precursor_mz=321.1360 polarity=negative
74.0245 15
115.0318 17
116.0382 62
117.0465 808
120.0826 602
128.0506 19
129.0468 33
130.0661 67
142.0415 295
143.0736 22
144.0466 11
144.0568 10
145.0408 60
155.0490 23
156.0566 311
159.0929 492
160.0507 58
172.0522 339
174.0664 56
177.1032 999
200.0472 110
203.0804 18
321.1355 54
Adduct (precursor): [M-H]-
Neutral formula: C18H18N4O2
What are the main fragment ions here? 177.1032 C10H13N2O-; 172.0522 C9H6N3O-; 159.0929 C10H11N2-; 120.0826 C8H10N-; 117.0465 C7H5N2-
rdbe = 12
Moieties: amide; benzene ring; pyrazole
2D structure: Cc1cccc(C)c1NC(=O)CNC(=O)c1ccc2[nH]ncc2c1
Identify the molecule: N-(2,6-dimethylphenyl)-2-[(1H-indazol-5-yl)formamido]acetamide
Instrument: Bruker timsTOF Pro 2
CE: 40 eV
Collision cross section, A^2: 185.2
